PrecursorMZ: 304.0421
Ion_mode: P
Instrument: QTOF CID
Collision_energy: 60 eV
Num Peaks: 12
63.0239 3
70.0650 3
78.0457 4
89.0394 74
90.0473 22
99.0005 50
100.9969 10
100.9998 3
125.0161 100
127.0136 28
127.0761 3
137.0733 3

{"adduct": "[M+H]+", "neutral_mass": "303.0332", "precursor_ion": "C12H15ClNO4S+", "fragments": "125.0161 C7H6Cl+; 90.0473 C7H6+; 89.0394 C7H5+", "diagnostic_ions": "125.0161 = chlorobenzyl", "formula": "C12H14ClNO4S", "rdbe": "6", "groups": "carboxylic acid; sulfonamide; benzene ring; aryl chloride", "smiles": "C=CCN(CC(=O)O)S(=O)(=O)c1cc(Cl)ccc1C"}
